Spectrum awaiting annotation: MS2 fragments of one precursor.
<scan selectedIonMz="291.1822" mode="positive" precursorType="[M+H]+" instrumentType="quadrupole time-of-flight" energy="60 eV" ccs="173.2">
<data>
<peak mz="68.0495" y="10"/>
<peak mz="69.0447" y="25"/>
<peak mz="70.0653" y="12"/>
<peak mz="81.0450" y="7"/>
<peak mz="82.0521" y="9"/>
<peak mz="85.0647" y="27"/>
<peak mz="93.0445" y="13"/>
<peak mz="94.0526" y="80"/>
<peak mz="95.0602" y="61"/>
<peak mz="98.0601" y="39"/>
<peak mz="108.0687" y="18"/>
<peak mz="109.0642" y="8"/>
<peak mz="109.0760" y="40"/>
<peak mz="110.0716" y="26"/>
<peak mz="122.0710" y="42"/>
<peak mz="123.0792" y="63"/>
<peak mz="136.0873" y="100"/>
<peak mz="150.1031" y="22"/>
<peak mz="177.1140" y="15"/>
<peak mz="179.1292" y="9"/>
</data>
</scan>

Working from [M+H]+: M = 291.1822 - 1.0073 = 290.1749 Da.
10 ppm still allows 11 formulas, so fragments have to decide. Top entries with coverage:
C8H22N10S -0.1 ppm, 96%
C15H22N4O2 +2.2 ppm, 100%
C13H27N2O3P -3.5 ppm, 81%
C8H19FN10O +7.5 ppm, 100%
Fragment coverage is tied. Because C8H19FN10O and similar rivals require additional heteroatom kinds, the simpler C15H22N4O2 is chosen (+2.2 ppm; RDBE 7).
Top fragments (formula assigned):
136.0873 C7H10N3+, loss of C8H13NO2
123.0792 C8H11O+, loss of C7H12N4O
122.0710 C6H8N3+, loss of C9H15NO2
110.0716 C5H8N3+, loss of C10H15NO2
109.0760 C6H9N2+, loss of C9H14N2O2
98.0601 C5H8NO+, loss of C10H15N3O
95.0602 C5H7N2+, loss of C10H16N2O2
94.0526 C5H6N2+, loss of C10H17N2O2
85.0647 C5H9O+, loss of C10H14N4O
Fragment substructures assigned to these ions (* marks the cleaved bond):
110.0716 *N(*)c1ccnc(C)n1
95.0602 *c1ccnc(C)n1
94.0526 *c1ccnc(C)n1
85.0647 *C1(C)CCCO1
We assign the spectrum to 2-methyl-4-[4-(2-methyloxolane-2-carbonyl)piperazin-1-yl]pyrimidine, formula C15H22N4O2, SMILES Cc1nccc(N2CCN(C(=O)C3(C)CCCO3)CC2)n1.
